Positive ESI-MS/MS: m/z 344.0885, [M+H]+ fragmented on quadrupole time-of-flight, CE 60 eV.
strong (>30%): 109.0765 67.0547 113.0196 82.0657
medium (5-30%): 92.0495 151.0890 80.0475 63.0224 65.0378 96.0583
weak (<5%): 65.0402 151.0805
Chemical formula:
C14H15F2N3O3S
Translate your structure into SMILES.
Cc1nc(C2(NS(=O)(=O)c3cc(F)ccc3F)CCCC2)no1
